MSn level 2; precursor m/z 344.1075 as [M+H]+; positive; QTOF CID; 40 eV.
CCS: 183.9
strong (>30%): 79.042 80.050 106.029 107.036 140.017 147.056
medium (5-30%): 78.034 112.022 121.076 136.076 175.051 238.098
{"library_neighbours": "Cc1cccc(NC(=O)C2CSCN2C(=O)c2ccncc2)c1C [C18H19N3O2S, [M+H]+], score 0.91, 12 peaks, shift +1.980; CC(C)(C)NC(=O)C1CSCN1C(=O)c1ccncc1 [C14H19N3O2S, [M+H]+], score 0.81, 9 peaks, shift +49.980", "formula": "C17H17N3O3S", "precursor_ion": "C17H18N3O3S+", "fragments": "147.056 C8H7N2O+, 107.036 C6H5NO+, 106.029 C6H4NO+, 80.050 C5H6N+, 79.042 C5H5N+", "smiles": "COc1ccc(NC(=O)C2CSCN2C(=O)c2ccncc2)cc1"}
